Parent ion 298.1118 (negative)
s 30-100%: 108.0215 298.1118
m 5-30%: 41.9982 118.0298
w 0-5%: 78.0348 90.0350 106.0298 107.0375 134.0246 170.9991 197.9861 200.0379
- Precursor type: [M-H]-
- Mass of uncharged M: 299.1191
- Suggest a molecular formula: C14H21NO4S
- Peak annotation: 197.9861 C7H4NO4S-; 41.9982 CNO-
- Anything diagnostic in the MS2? 41.9982 = cyanate
- Translate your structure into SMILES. CCOc1ccc(S(=O)(=O)NC(=O)CC(C)(C)C)cc1
- Instrument: Orbitrap ID-X, MSn scans merged into one pseudo-MS2
- Energy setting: merged NCE 20/40/45/60
